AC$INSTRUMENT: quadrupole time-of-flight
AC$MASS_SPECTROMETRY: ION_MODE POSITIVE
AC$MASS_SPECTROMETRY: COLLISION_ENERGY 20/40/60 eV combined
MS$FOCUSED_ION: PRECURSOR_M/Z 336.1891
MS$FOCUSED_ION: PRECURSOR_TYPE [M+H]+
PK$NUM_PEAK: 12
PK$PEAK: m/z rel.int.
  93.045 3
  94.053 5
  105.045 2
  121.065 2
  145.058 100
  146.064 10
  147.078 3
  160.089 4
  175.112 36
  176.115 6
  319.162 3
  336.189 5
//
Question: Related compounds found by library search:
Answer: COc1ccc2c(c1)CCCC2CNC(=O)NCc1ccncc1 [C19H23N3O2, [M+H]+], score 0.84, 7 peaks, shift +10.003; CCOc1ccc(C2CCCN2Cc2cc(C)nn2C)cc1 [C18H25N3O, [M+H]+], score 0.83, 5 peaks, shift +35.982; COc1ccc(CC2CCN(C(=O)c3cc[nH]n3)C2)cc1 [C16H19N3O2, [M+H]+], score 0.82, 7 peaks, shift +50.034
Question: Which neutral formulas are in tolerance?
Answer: C18H23F2N3O (+2.7 ppm), C17H28ClF2NO (-2.8 ppm), C17H25N3O4 (-8.0 ppm); 25 CHNOPSFCl formulas within 10 ppm
Question: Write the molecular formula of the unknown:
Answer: C18H23F2N3O
Question: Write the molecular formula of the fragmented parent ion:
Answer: C18H24F2N3O+
Question: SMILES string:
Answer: COc1ccc2c(c1)CCCC2CNCc1cnn(CC(F)F)c1
